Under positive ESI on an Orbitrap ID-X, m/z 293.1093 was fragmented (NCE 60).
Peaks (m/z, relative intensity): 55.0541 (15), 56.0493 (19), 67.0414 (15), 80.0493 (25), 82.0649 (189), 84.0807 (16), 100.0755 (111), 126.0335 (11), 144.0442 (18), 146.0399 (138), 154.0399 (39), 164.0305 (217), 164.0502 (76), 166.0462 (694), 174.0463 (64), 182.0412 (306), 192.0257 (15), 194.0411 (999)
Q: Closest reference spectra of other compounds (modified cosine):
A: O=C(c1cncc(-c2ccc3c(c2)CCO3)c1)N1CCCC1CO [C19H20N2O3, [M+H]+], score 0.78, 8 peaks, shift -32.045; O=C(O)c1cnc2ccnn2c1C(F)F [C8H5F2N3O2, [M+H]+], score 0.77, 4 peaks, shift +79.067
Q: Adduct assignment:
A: [M+H]+
Q: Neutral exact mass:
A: 292.1023
Q: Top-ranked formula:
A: C15H14F2N2O2
Q: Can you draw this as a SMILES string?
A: O=C(c1cnc2c(F)ccc(F)c2c1)N1CCCC(O)C1
